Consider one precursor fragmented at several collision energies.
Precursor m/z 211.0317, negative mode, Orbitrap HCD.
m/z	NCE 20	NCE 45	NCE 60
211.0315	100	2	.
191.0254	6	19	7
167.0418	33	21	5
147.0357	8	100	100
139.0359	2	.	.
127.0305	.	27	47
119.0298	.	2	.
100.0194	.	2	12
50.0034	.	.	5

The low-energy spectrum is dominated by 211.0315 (C9H5F2N2O2-), the high-energy spectrum by 147.0357 (C8H4FN2-).
Q: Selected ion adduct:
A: [M-H]-
Q: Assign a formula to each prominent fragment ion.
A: 191.0254 C9H4FN2O2-; 167.0418 C8H5F2N2-; 147.0357 C8H4FN2-; 127.0305 C8H3N2-; 100.0194 C7H2N-
Q: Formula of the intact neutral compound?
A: C9H6F2N2O2
Q: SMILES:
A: O=C(O)c1ccc2nc(C(F)F)[nH]c2c1
